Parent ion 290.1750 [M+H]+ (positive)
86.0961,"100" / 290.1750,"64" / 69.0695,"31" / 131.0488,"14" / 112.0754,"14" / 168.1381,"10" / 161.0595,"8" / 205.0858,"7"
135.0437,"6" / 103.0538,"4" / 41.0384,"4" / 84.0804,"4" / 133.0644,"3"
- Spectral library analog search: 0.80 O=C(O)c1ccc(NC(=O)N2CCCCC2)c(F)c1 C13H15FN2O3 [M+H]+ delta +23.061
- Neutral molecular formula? C17H23NO3
- Groups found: amide; benzene ring; piperidine
- Annotation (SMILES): O=C(CCCCc1ccc2c(c1)OCO2)N1CCCCC1
- Identify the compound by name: Tetrahydropiperine
- Producer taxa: Piper tuberculatum, Piper swartzianum, Piper longum
- MS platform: Orbitrap ID-X
- Collision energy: merged NCE 20/30/60
